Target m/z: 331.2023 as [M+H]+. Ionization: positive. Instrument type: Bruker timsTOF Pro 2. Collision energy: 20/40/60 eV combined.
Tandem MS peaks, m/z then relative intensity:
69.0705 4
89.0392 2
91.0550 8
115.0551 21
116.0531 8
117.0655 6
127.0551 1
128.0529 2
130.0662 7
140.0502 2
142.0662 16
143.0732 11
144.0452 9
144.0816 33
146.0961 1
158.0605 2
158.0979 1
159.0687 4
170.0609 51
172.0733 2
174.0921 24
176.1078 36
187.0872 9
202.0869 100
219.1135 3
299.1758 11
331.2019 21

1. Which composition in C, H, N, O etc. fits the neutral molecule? C19H26N2O3
2. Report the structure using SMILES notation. COCCn1c(C(=O)NC2CC(C)OC(C)C2)cc2ccccc21
3. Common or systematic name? N-(2,6-dimethyloxan-4-yl)-1-(2-methoxyethyl)-1H-indole-2-carboxamide
